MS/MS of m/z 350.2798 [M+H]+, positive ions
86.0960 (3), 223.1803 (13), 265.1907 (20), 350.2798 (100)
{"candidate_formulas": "C20H35N3O2 (-1.2 ppm), C13H35N9S (-3.1 ppm), C13H32FN9O (+3.3 ppm), C17H36FN3O3 (-4.4 ppm); 5 CHNOPSFCl formulas within 5 ppm", "formula": "C20H35N3O2", "precursor_ion": "C20H36N3O2+", "fragments": "265.1907 C15H25N2O2+; 223.1803 C13H23N2O+; 86.0960 C5H12N+", "smiles": "O=C(NCC1(N2CCCCC2)CCCCC1)N1C2CCC1CC(O)C2", "instrument": "Orbitrap ID-X", "collision_energy": "NCE 20"}
